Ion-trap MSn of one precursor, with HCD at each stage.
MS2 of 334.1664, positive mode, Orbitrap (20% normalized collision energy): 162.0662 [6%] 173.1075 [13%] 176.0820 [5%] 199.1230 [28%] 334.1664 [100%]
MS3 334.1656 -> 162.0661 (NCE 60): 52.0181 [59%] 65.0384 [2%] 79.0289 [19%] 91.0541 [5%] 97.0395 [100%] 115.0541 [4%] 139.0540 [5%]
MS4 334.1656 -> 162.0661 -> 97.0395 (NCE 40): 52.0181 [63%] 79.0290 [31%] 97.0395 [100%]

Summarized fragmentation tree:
C19H20N5O+ -(C11H12N2)-> C8H8N3O+
- Determine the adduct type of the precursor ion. [M+H]+
- Give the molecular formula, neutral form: C19H19N5O
- Structural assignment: Cc1ccc(-c2cc3n(n2)CCCN(C(=O)c2cnccn2)C3)cc1
- Compound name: 2-[2-(4-METHYLPHENYL)-4H,5H,6H,7H,8H-PYRAZOLO[1,5-A][1,4]DIAZEPINE-5-CARBONYL]PYRAZINE
